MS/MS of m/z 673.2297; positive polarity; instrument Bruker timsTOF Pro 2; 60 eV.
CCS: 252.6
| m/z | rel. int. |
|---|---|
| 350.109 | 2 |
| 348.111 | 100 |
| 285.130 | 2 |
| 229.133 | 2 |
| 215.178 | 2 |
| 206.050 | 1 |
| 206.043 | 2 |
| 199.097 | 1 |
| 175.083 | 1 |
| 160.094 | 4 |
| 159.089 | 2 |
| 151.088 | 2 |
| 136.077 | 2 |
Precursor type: [2M+Na]+. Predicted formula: C13H19N5O3S. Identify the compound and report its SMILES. S(=O)(=O)(Nc1noc(C(C)C)n1)c1cn2c(n1)CCCC2C.
